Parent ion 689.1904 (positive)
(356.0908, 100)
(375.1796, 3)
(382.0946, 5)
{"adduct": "[2M+Na]+", "neutral_mass": "333.1013", "formula": "C17H16FNO5", "fragments": "356.0908 C17H16FNNaO5+", "instrument": "Bruker timsTOF Pro 2", "collision_energy": "40 eV", "ccs": "253.6"}
